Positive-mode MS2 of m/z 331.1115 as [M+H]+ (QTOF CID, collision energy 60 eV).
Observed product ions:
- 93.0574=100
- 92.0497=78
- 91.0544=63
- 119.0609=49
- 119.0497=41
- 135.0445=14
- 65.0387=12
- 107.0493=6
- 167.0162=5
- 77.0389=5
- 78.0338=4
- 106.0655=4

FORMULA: C17H18N2O3S
SMILES: O=S(=O)(c1ccc2c(c1)CCO2)N(Cc1ccccn1)C1CC1
